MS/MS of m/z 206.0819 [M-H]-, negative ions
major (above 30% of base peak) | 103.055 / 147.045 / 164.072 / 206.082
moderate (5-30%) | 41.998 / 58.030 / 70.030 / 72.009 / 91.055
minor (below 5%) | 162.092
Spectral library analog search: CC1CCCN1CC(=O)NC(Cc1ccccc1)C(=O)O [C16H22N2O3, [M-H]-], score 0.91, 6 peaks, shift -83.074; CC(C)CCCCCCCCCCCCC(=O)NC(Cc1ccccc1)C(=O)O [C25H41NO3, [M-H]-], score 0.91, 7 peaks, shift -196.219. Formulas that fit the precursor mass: C9H15F2NS (-0.7 ppm), C11H13NO3 (-1.8 ppm), C6H14ClN5O (+2.4 ppm), C5H14N5O2P (+3.2 ppm). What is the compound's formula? C11H13NO3. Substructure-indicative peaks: 41.998 = cyanate. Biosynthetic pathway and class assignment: Amino acids and Peptides / Small peptides / Dipeptides. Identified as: N-Acetyl-DL-phenylalanine. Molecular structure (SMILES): CC(=O)NC(Cc1ccccc1)C(=O)O. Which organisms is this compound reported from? Caenorhabditis elegans. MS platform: Orbitrap ID-X, MSn scans merged into one pseudo-MS2. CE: merged NCE 20/30/40/60.
